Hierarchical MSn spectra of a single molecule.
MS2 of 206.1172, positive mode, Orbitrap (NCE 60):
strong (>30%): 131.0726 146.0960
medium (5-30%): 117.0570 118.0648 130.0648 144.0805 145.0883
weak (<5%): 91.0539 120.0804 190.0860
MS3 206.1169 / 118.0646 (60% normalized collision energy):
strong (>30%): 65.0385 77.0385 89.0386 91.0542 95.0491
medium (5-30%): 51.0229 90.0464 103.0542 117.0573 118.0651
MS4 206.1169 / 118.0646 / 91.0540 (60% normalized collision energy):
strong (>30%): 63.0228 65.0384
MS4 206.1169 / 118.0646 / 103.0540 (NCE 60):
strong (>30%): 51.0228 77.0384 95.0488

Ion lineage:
C12H16NO2+, minus C4H8O2 gives C8H8N+, minus CHN gives C7H7+
C12H16NO2+, minus C4H8O2 gives C8H8N+, minus HN gives C8H7+
Adduct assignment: [M+H]+
Proposed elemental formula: C12H15NO2
Q: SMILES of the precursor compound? CN(C)c1ccc(C2(C(=O)O)CC2)cc1
